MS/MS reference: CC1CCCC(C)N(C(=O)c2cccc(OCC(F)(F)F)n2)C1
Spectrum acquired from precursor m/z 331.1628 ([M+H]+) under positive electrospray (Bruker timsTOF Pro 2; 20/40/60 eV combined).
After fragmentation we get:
| m/e | Abund |
| :--- | :--- |
| 93.022 | 280 |
| 176.033 | 729 |
| 194.043 | 45 |
| 204.028 | 209 |
| 221.054 | 145 |
| 222.048 | 26 |
| 233.054 | 267 |
| 331.164 | 1000 |
CCS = 171.7
